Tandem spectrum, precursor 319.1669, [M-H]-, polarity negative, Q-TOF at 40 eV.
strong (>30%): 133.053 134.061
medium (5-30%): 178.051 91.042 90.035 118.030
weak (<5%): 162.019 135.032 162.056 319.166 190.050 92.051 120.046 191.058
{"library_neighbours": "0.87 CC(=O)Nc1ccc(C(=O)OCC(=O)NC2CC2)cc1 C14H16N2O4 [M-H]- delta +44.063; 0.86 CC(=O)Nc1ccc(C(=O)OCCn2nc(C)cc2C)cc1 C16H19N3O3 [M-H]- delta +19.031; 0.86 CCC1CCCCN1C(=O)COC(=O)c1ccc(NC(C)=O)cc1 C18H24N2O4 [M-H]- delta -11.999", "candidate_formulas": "C17H24N2O4 (+1.8 ppm), C10H21F5N6 (-1.9 ppm), C18H25FN2S (+6.0 ppm), C10H21FN8O3 (+6.6 ppm), C14H28N2O4S (-8.8 ppm); 26 CHNOPSFCl formulas within 10 ppm", "formula": "C17H24N2O4", "precursor_ion": "C17H23N2O4-", "smiles": "CC(=O)Nc1cccc(C(=O)OCC(=O)N(C(C)C)C(C)C)c1", "name": "[bis(propan-2-yl)carbamoyl]methyl 3-acetamidobenzoate"}
